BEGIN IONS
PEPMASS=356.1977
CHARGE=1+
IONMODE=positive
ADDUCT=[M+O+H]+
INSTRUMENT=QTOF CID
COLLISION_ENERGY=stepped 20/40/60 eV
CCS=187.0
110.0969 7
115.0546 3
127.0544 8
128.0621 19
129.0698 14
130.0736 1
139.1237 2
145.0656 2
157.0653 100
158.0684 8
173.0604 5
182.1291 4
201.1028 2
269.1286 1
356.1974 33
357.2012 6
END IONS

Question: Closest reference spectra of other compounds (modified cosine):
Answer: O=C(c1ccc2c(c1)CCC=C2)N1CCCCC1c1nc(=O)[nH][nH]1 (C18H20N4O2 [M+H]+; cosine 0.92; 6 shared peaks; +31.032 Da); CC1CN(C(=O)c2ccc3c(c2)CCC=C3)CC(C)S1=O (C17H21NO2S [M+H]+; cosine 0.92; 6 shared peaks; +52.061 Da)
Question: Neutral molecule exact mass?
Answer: 339.1947
Question: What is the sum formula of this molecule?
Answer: C20H25N3O2
Question: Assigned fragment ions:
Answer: 157.0653 C11H9O+, 129.0698 C10H9+, 128.0621 C10H8+
Question: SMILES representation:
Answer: O=C(NC(c1ccccc1)c1ccco1)N1CCC(N2CCCC2)C1
Question: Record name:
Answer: N-[(furan-2-yl)(phenyl)methyl]-[1,3'-bipyrrolidine]-1'-carboxamide
